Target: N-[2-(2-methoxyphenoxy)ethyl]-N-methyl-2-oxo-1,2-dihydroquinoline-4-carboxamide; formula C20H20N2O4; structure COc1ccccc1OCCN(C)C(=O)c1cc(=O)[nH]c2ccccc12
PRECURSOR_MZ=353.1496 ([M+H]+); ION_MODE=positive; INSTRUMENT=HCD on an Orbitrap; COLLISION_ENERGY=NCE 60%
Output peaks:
116.0493, 100 / 144.0443, 47 / 159.0677, 8 / 172.0393, 21 / 229.0972, 16
